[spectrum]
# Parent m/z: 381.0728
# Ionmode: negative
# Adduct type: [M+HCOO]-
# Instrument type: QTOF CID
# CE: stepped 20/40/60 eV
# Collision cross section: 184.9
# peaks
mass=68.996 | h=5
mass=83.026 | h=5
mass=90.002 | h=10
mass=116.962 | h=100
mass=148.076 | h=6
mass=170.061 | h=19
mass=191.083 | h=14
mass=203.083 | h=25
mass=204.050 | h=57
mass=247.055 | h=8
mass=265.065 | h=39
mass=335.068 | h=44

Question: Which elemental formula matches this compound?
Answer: C13H15F3N2O3S
Question: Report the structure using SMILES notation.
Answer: O=C(NCCS(=O)C(F)(F)F)NC1COc2ccccc2C1
